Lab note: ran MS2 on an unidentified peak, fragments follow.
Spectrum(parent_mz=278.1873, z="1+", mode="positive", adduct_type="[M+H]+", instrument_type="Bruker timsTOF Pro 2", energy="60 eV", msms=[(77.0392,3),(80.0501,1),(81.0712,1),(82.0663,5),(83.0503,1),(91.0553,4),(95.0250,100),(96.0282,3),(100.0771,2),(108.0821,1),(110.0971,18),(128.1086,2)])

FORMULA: C15H23N3O2
NAME: 1-[1-(2-methylpropyl)-1H-pyrazole-5-carbonyl]-7-oxa-1-azaspiro[4.4]nonane
SMILES: CC(C)Cn1nccc1C(=O)N1CCCC12CCOC2
